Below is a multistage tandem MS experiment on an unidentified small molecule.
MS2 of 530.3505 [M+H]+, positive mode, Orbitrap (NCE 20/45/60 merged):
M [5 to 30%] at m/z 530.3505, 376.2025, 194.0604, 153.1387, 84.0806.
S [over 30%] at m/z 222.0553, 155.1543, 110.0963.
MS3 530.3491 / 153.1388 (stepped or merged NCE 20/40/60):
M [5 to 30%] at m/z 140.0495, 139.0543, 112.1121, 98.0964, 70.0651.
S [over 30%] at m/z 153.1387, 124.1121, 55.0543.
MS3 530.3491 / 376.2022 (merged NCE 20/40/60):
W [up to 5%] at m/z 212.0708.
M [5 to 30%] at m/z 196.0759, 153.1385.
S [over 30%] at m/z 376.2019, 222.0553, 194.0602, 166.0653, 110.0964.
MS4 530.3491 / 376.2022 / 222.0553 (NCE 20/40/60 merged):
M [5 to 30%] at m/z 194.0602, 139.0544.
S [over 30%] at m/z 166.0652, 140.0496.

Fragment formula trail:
C32H44N5O2+, minus C23H27N3O2 gives C9H17N2+
C32H44N5O2+, minus C9H18N2 gives C23H26N3O2+, minus C9H18N2 gives C14H8NO2+
{"formula": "C32H43N5O2", "smiles": "O=C(c1ccc(C(=O)N2CCC(N3CCCC3)CC2)c(Nc2ccccc2)c1)N1CCC(N2CCCC2)CC1"}
